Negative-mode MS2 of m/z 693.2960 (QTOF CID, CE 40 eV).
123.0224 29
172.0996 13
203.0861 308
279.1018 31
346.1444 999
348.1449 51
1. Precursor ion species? [2M-H]-
2. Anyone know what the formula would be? C14H25N3O5S
3. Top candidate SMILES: CCN(CC(C)C#N)S(=O)(=O)N1CCC(COC)(C(=O)O)CC1
